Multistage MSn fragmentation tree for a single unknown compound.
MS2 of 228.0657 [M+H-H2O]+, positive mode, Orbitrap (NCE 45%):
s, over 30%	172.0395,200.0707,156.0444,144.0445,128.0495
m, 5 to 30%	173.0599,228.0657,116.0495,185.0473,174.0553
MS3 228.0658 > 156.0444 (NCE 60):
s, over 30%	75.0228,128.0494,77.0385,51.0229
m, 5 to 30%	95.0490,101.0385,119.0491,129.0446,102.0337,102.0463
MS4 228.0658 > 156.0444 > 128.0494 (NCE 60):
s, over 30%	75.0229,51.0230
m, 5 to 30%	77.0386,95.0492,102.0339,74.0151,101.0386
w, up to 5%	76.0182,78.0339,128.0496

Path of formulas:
C13H10NO3+ -(C3H4O2)-> C10H6NO+ -(CO)-> C9H6N+
Deduce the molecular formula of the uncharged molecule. C13H11NO4. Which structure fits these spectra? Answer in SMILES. O=C(O)c1c[nH]cc1-c1ccc2c(c1)OCCO2.
